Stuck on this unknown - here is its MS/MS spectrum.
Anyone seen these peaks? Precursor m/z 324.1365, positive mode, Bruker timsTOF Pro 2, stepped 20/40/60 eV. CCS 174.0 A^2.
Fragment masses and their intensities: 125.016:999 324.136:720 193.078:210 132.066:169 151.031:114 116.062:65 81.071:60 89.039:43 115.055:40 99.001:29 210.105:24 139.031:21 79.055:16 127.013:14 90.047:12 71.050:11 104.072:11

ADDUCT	[M+H]+
NEUTRAL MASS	323.1288
FORMULA	C17H22ClNO3
RDBE	7
GROUPS	amide; alcohol; benzene ring; aryl chloride
SMILES	O=C(NC1CCCC(c2cccc(Cl)c2)C1)C1(O)CCOC1
